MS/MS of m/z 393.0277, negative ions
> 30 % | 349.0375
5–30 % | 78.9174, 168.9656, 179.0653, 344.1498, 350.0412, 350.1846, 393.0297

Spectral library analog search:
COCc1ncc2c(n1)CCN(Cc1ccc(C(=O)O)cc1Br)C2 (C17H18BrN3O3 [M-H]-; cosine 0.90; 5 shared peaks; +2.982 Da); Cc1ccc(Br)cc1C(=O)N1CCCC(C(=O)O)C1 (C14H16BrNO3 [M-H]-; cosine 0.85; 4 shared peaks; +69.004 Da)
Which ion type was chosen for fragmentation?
[M-H]-
MolecularFormula:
C17H19BrN2O2S
MS2 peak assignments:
349.0375 C16H18BrN2S-; 179.0653 C9H11N2S-; 168.9656 C7H6Br-; 78.9174 Br-
Which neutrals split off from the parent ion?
CO2 (carbon dioxide) to 349.0375
Contained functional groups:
carboxylic acid, tertiary amine, benzene ring, piperidine, thiazole, aryl bromide
Write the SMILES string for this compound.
O=C(O)c1csc(CN2CCCCC2Cc2cccc(Br)c2)n1
Which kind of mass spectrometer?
Bruker timsTOF Pro 2
Energy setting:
20/40/60 eV combined
Collision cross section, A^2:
212.1
